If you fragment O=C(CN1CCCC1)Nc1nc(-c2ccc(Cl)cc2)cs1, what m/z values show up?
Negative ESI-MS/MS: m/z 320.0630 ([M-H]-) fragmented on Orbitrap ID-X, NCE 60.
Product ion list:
208.993 40
207.986 37
152.082 100
71.991 43
